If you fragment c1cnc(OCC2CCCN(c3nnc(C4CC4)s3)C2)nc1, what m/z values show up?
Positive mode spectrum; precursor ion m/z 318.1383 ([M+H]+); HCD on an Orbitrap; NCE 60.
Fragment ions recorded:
**+++ >30%** 125.0167 [C5H5N2S+], 168.0589 [C7H10N3S+], 222.1060 [C11H16N3S+]
**++ 5-30%** 68.0493 [C4H6N+], 79.0541 [C6H7+], 81.0697 [C6H9+], 95.0602 [C5H7N2+], 114.0368, 128.0272 [C4H6N3S+], 154.0431 [C6H8N3S+], 194.0745 [C9H12N3S+]
**+ <5%** 55.0540 [C4H7+], 67.0416 [C4H5N+], 82.0646 [C5H8N+], 84.9854 [C2HN2S+], 109.0756 [C6H9N2+], 141.0476, 142.0431 [C5H8N3S+], 180.0588 [C8H10N3S+], 182.0744 [C8H12N3S+]
